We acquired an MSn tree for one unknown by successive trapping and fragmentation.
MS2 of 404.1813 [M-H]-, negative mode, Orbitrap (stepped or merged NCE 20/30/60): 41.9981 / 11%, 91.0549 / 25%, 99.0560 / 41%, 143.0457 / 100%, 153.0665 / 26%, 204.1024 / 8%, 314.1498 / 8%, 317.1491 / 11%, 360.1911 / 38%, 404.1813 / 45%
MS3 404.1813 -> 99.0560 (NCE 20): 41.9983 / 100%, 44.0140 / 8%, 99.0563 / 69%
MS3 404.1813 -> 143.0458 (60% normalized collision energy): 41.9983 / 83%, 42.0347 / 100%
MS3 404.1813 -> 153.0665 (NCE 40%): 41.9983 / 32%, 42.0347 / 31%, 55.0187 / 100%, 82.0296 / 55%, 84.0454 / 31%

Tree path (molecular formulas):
C20H26N3O6- -(C16H19NO5)-> C4H7N2O-
C20H26N3O6- -(C15H19NO3)-> C5H7N2O3-
C20H26N3O6- -(C13H17NO4)-> C7H9N2O2-
{"formula": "C20H27N3O6", "class": "Carboxylic acids and derivatives / Amino acids, peptides, and analogues", "name": "imidapril", "smiles": "CCOC(=O)C(CCc1ccccc1)NC(C)C(=O)N1C(=O)N(C)CC1C(=O)O"}
